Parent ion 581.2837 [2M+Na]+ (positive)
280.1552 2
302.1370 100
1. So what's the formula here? C15H21NO4
2. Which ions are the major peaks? 302.1370 C15H21NNaO4+
3. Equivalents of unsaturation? 6
4. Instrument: Bruker timsTOF Pro 2
5. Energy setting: 20 eV
6. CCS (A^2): 233.1
